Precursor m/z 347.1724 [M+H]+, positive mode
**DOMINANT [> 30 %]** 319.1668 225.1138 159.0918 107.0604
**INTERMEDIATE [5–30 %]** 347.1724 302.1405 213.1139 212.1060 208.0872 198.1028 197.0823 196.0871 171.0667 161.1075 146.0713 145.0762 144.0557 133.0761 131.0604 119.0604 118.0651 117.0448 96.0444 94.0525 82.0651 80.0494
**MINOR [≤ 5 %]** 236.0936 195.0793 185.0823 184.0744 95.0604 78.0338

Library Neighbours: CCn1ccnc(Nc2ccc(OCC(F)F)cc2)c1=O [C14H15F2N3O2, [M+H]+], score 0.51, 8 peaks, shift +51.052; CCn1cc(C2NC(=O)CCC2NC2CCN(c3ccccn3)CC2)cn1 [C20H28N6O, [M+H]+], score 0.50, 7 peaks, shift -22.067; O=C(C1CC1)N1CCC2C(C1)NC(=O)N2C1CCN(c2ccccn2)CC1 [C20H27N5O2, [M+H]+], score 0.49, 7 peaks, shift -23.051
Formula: C18H18N8
Fragments: 159.0918 C10H11N2+, 133.0761 C8H9N2+, 107.0604 C6H7N2+
Rdbe: 14
Smiles: c1ccc(NCC2CCN(c3nc4ccccc4n4nnnc34)C2)nc1
Instrument: Orbitrap ID-X
Collision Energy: stepped or merged NCE 20/30/60
